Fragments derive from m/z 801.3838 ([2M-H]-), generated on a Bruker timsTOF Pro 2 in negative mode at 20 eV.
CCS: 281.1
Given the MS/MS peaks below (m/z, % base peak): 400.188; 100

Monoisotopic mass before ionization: 401.1951. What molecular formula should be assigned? C21H27N3O5. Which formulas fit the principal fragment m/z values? 400.188 C21H26N3O5-.
